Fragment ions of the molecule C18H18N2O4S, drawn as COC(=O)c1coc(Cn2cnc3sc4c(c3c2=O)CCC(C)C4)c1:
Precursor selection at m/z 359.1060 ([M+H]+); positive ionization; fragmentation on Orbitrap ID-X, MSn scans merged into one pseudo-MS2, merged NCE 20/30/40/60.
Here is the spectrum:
strong, > 30 % at m/z 139.0387 [C7H7O3+], 51.0229 [C4H3+], 107.0126 [C6H3O2+].
medium, 5–30 % at m/z 79.0177 [C5H3O+], 125.0231 [C6H5O3+], 359.1055 [C18H19N2O4S+], 53.0022.
weak, ≤ 5 % at m/z 50.0151 [C4H2+], 109.0282 [C6H5O2+].
